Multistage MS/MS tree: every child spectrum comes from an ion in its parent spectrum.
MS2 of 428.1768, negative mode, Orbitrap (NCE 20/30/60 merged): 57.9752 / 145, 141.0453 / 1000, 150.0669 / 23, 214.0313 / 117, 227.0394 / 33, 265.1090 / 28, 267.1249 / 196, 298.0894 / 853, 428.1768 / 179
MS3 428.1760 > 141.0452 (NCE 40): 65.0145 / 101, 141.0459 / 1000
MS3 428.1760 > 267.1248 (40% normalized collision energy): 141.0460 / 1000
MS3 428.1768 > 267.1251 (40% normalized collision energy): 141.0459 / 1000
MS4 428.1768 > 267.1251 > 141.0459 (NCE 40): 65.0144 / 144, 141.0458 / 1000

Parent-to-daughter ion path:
C21H26N5O3S- -(C6H11NO2S)-> C15H15N4O-
C21H26N5O3S- -(C6H11NO2S)-> C15H15N4O-
1. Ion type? [M-H]-
2. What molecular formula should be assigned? C21H27N5O3S
3. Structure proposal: COCCCNC(=O)CSc1nnc(-c2c[nH]c3ccccc23)n1CC1CCCO1
